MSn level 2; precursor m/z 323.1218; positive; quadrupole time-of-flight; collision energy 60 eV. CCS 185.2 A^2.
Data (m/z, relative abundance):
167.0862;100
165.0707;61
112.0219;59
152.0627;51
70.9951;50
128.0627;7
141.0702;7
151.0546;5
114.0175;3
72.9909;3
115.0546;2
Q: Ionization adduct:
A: [M+H]+
Q: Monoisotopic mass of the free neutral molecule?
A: 322.1140
Q: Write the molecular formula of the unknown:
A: C19H18N2OS
Q: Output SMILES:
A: Cc1nc(CNC(=O)Cc2ccc(-c3ccccc3)cc2)cs1
